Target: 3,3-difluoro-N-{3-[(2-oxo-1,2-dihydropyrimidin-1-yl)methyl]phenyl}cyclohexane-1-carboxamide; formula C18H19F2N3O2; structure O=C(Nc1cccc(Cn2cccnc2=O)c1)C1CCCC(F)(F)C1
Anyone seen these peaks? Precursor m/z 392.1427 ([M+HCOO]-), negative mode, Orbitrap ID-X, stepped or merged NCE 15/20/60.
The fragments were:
41.9981 35
95.0246 768
200.0823 181
326.1307 100
346.1368 999
